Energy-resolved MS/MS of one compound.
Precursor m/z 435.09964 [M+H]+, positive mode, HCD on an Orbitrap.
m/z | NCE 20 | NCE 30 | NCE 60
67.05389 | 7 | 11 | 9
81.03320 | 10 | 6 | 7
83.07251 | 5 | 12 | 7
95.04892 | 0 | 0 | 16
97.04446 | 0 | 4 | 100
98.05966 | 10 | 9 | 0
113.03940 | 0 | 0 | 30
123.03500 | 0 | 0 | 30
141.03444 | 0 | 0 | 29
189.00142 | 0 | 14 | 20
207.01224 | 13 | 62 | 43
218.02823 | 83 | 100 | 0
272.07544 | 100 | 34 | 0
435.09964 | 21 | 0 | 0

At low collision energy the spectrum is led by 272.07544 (C12H15FNO3S+); at high energy, 97.04446 (C6H6F+) takes over.
FRAGMENTS	272.07544 C12H15FNO3S+; 218.02823 C8H9FNO3S+; 189.00142 C7H6FO3S+; 113.03940 C6H6FO+; 97.04446 C6H6F+; 83.07251 C5H9N+; 67.05389 C5H7+
FORMULA	C18H18F4N2O4S
SMILES	COc1ccc(F)cc1S(=O)(=O)N1CCC(COc2cccc(C(F)(F)F)n2)C1
